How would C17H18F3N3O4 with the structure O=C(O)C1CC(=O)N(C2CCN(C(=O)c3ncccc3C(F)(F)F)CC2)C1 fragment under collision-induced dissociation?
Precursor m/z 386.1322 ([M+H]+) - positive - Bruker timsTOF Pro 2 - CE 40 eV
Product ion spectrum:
      m/z (Th)    rel. int. %     assignment
============================================
       96.0812              4        C6H10N+
      110.0604              5        C6H8NO+
      130.0505              3       C5H8NO3+
      144.0259              5
      146.0216             84       C6H3F3N+
      168.0659             19      C8H10NO3+
      174.0164            100      C7H3F3NO+
      183.0367              3     C8H5F2N2O+
      191.0433              4     C7H6F3N2O+
      192.0272              4
      195.1128              5    C10H15N2O2+
      196.0974             12
      203.0430             48     C8H6F3N2O+
      237.0836              4   C12H11F2N2O+
      257.0897             24   C12H12F3N2O+
      386.1323              5  C17H19F3N3O4+
CCS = 179.1
